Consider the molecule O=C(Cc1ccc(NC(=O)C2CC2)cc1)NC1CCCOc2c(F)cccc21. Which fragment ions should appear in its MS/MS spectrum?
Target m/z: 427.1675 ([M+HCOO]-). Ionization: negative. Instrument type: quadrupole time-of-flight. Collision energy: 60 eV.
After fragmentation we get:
strong (>30%): 111.0249 [C6H4FO-] 174.0883 174.0954 134.0418 [C8H5FN-]
medium (5-30%): 69.0344 [C4H5O-] 173.0827 125.0390 [C10H5-] 137.0428
Collision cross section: 280.2
